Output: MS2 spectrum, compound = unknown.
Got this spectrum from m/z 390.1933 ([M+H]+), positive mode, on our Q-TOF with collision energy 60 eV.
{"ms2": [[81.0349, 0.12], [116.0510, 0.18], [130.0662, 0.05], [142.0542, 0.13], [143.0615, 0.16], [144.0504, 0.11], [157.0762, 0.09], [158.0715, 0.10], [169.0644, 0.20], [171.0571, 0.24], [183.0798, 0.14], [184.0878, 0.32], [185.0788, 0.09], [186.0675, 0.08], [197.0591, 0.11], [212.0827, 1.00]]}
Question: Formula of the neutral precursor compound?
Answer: C22H23N5O2
Question: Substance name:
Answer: 6-(furan-2-yl)-1,3-dimethyl-N-(propan-2-yl)-N-[(pyridin-2-yl)methyl]-1H-pyrazolo[3,4-b]pyridine-4-carboxamide
Question: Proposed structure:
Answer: o1cccc1-c1cc(C(=O)N(Cc2ccccn2)C(C)C)c2c(C)nn(C)c2n1
